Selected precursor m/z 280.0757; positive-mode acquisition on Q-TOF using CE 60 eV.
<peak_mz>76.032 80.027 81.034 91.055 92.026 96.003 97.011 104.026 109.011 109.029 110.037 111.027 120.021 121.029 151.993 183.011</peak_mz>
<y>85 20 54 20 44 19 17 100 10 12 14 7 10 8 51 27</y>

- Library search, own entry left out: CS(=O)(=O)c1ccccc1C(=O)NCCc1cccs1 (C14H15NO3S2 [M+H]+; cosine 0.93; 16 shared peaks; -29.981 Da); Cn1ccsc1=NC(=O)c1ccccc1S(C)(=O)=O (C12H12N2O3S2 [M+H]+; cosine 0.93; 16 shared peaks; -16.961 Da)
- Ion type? [M+H]+
- What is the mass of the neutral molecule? 279.0678
- From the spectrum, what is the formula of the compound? C12H13N3O3S
- Major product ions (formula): 183.011 C8H7O3S+; 96.003 C5H4S+; 76.032 C6H4+
- From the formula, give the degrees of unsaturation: 8
- Output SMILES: Cn1ccc(NC(=O)c2ccccc2S(C)(=O)=O)n1
